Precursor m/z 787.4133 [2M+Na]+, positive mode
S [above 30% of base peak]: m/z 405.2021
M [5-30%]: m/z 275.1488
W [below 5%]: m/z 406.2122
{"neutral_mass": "382.2117", "formula": "C20H26N6O2", "fragments": "405.2021 C20H26N6NaO2+; 275.1488 C12H20N4NaO2+", "smiles": "COCCN1C(=O)CC(CNCc2cccc3cn[nH]c23)C1c1cnn(C)c1", "instrument": "Bruker timsTOF Pro 2", "collision_energy": "40 eV", "ccs": "283.4"}
